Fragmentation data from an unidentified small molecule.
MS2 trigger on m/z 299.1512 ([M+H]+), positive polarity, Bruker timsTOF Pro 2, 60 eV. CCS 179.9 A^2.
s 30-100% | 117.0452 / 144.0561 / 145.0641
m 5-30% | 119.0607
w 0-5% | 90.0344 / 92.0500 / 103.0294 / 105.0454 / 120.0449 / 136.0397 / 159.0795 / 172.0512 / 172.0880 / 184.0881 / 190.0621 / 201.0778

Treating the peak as [M+H]+ leaves a neutral of 299.1512 - 1.0073 = 298.1439 Da.
Within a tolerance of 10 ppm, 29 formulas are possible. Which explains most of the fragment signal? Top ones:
C14H23N2O3P -2.4 ppm, 100%
C16H18N4O2 +3.2 ppm, 100%
C9H15FN10O +8.4 ppm, 100%
Coverage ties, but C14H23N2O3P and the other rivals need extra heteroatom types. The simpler C16H18N4O2 is right (+3.2 ppm; RDBE 10).
Candidate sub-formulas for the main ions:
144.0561 C8H6N3+, loss of C8H13NO2
119.0607 C7H7N2+, loss of C9H12N2O2
117.0452 C7H5N2+, loss of C9H14N2O2
92.0500 C6H6N+, loss of C10H13N3O2
This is 2-cyclopropyl-4-[2-(1H-imidazol-2-yl)pyridine-4-carbonyl]morpholine (C16H18N4O2): O=C(c1ccnc(-c2ncc[nH]2)c1)N1CCOC(C2CC2)C1
